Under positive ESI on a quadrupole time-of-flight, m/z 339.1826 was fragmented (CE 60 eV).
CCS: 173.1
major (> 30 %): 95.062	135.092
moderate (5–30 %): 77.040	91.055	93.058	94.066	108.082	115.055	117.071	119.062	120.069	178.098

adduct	[M+H]+
formula	C19H22N4O2
smiles	CC(NC(=O)NC1CCCc2c1cnn2C)c1cc2ccccc2o1
